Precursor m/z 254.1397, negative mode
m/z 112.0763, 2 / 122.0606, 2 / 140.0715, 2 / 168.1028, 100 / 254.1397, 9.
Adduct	[M-H]-
Neutral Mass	255.1471
Candidate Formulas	C13H21NO4 (-0.3 ppm), C11H23F2NOS (+0.5 ppm), C7H22N5O3P (+3.7 ppm), C14H22FNS (+5.0 ppm), C11H20F3NO2 (+9.3 ppm); 8 CHNOPSFCl formulas within 10 ppm
Formula	C13H21NO4
Fragments	168.1028 C9H14NO2-
Smiles	CCOC1CC1C(=O)N(CC(C)C(=O)O)C1CC1
Instrument	Bruker timsTOF Pro 2
Collision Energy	20 eV
Ccs	182.7
